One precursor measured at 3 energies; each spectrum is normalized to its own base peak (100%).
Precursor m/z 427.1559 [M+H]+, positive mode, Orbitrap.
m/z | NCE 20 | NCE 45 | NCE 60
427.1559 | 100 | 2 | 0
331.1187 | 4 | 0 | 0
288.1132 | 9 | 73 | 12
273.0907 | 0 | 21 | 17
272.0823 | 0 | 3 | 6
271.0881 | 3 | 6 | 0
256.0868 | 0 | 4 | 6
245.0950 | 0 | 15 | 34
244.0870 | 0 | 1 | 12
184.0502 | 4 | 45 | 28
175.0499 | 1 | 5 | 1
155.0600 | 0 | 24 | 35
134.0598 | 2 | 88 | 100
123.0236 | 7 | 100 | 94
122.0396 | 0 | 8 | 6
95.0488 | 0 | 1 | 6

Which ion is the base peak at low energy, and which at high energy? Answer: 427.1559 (C25H20FN4O2+) and 134.0598 (C8H8NO+), respectively.
Assigned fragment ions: 288.1132 C18H14N3O+, 244.0870 C16H10N3+, 184.0502 C10H6N3O+, 155.0600 C10H7N2+, 134.0598 C8H8NO+, 123.0236 C7H4FO+
Best-fit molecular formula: C25H19FN4O2
Inferred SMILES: COc1ccc(C2=NN(C(=O)c3ccccc3F)C(c3ccc4nccnc4c3)C2)cc1
